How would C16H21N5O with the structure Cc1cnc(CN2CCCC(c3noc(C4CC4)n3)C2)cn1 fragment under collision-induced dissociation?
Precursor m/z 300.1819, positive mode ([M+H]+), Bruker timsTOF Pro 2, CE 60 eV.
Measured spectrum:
# strong (>30%)
80.0495, 107.0609, 109.0764
# medium (5-30%)
68.0495, 69.0333, 82.0651, 83.0725, 95.0601, 96.0557, 121.0760, 124.0871, 163.0870
